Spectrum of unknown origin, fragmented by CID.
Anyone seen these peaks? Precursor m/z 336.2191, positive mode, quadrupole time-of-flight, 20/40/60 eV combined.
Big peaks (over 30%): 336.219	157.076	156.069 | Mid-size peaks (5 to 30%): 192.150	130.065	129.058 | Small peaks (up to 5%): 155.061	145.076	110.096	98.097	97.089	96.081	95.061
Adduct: [M+H]+
Neutral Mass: 335.2110
Formula: C20H25N5
Rdbe: 11
Name: N-{[(2R,3S)-1-methyl-2-(1-methyl-1H-pyrazol-5-yl)piperidin-3-yl]methyl}quinolin-4-amine
Smiles: c1cc(NCC2CCCN(C)C2c2ccnn2C)c2ccccc2n1
